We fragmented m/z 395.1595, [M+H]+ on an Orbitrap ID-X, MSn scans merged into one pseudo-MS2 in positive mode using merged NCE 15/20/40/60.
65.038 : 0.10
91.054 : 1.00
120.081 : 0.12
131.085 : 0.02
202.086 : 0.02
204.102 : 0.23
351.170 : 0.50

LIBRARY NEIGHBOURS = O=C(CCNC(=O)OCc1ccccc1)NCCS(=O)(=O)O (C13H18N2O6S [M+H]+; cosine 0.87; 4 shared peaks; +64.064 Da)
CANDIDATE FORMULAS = C22H22N2O5 (-1.6 ppm), C13H24FN6O5P (-1.9 ppm), C22H25ClF2O2 (+2.8 ppm), C15H27F5N2S2 (-3.4 ppm); 64 CHNOPSFCl formulas within 5 ppm
FORMULA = C22H22N2O5
NEUTRAL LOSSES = CO2 (carbon dioxide) to 351.170
SMILES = O=C(NCC(=O)N1CCC2(CC1)OC(=O)c1ccccc12)OCc1ccccc1
